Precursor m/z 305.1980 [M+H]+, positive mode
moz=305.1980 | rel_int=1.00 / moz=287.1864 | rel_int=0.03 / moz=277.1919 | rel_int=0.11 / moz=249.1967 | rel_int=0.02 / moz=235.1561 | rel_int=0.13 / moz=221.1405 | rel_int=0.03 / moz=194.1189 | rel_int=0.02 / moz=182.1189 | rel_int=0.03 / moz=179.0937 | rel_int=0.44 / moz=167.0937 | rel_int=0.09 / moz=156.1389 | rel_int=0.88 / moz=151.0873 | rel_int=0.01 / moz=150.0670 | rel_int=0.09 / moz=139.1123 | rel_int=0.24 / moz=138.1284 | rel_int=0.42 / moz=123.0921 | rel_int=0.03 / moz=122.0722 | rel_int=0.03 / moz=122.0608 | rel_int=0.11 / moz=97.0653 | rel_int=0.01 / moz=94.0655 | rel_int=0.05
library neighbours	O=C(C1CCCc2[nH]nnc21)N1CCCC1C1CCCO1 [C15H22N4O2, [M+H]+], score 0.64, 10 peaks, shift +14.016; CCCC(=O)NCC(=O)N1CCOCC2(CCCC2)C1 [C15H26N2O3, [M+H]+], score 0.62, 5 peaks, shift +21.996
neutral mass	304.1899
candidate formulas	C9H24N10S (+0.4 ppm), C16H24N4O2 (+2.6 ppm), C14H29N2O3P (-2.8 ppm), C15H28O6 (+7.0 ppm); 12 CHNOPSFCl formulas within 10 ppm
formula	C16H24N4O2
fragments	235.1561 C12H19N4O+, 179.0937 C8H11N4O+, 156.1389 C9H18NO+, 139.1123 C9H15O+, 138.1284 C9H16N+
smiles	CC1(C)CN(C(=O)C2CCCc3[nH]nnc32)C1C1CCCO1
name	4-[3,3-dimethyl-2-(oxolan-2-yl)azetidine-1-carbonyl]-4,5,6,7-tetrahydro-1H-1,2,3-benzotriazole
instrument	Bruker timsTOF Pro 2
collision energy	20 eV
ccs	171.9
